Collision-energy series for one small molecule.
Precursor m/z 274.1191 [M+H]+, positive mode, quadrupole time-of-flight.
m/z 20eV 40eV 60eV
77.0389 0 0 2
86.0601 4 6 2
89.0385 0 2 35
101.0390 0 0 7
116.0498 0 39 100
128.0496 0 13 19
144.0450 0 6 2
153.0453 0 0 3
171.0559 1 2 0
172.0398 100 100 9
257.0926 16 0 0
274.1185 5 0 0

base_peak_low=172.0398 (C10H6NO2+); base_peak_high=116.0498 (C8H6N+)
Fragments	257.0926 C14H13N2O3+; 172.0398 C10H6NO2+; 128.0496 C9H6N+; 116.0498 C8H6N+
Formula	C14H15N3O3
Smiles	C(=O)(NCCCC(N)=O)c1cc2ccccc2[nH]c1=O
